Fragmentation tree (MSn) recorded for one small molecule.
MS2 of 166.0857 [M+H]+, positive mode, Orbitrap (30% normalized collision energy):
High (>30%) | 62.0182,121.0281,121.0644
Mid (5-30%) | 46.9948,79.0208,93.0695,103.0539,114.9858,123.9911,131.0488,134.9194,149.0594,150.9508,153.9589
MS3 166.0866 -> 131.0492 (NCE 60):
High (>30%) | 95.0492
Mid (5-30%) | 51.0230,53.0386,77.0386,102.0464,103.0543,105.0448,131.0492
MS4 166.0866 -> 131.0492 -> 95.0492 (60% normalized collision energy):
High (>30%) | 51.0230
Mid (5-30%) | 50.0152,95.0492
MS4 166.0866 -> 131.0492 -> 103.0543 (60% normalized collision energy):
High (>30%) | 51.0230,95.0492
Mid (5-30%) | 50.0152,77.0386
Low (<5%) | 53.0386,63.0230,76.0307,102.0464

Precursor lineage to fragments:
C9H12NO2+ -(H5NO)-> C9H7O+ -(C3)-> C6H7O+
C9H12NO2+ -(H5NO)-> C9H7O+ -(CO)-> C8H7+
{"formula": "C9H11NO2", "class": "Benzenoids > Benzene and substituted derivatives > Benzoic acids and derivatives", "smiles": "CCOc1ccccc1C(N)=O", "name": "2-ETHOXYBENZAMIDE"}
